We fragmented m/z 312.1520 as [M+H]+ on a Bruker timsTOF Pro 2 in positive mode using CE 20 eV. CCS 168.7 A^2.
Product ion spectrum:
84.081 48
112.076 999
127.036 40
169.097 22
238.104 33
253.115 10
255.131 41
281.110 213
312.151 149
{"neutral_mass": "311.1445", "candidate_formulas": "C15H19F2N3O2 (+0.6 ppm), C9H21N5O7 (+2.0 ppm), C12H26ClN3O2S (+4.2 ppm), C11H26N3O3PS (+4.7 ppm), C13H18F5N3 (+8.5 ppm); 27 CHNOPSFCl formulas within 10 ppm", "formula": "C15H19F2N3O2", "fragments": "281.110 C14H15F2N2O2+, 255.131 C13H17F2N2O+, 127.036 C7H5F2+, 112.076 C6H10NO+, 84.081 C5H10N+", "diagnostic_ions": "84.081 = tetrahydropyridinium (piperidine type)", "smiles": "CNC(=O)N1CCC(C(=O)NCc2ccc(F)cc2F)CC1"}
